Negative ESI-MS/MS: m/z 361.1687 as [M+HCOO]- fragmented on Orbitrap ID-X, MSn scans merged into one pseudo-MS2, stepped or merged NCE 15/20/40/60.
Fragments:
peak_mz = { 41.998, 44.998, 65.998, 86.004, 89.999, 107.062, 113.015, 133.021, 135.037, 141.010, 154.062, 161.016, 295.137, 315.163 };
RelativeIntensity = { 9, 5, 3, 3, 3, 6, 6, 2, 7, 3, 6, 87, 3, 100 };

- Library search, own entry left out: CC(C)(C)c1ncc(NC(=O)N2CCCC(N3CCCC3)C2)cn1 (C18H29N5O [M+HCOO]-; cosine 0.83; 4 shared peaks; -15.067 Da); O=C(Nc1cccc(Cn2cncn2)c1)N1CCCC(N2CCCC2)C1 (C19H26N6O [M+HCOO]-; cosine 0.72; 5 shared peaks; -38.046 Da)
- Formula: C17H21FN4O
- Assign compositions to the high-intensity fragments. 315.163 C17H20FN4O-; 161.016 C8H2FN2O-; 135.037 C7H4FN2-; 113.015 C7HN2-; 107.062 C6H7N2-; 41.998 CNO-
- Structure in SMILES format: N#Cc1cc(NC(=O)N2CCC(CN3CCCC3)C2)ccc1F
